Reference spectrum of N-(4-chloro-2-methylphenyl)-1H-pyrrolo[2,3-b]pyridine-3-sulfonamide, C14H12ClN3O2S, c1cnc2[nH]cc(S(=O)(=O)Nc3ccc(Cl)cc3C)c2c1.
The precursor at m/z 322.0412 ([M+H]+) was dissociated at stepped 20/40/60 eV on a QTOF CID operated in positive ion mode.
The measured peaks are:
large (30-100%) at m/z 118.054, 322.042.
medium (5-30%) at m/z 91.042, 106.066, 133.041, 141.035, 181.007.
small (0-5%) at m/z 117.046, 140.027.
Ion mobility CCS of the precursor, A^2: 172.7
